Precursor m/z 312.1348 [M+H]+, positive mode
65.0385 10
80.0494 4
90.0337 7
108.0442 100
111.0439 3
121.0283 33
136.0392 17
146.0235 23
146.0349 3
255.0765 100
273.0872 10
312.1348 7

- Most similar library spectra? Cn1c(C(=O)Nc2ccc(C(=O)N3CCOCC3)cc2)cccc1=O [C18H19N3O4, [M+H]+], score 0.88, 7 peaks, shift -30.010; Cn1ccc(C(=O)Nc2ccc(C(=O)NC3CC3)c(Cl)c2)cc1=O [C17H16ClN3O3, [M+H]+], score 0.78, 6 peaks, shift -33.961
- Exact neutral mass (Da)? 311.1270
- Which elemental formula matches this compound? C17H17N3O3
- Compound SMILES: Cn1c(C(=O)Nc2ccc(C(=O)NC3CC3)cc2)cccc1=O
- Instrument: Orbitrap ID-X, MSn scans merged into one pseudo-MS2
- Energy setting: NCE 15/20/40/60 merged
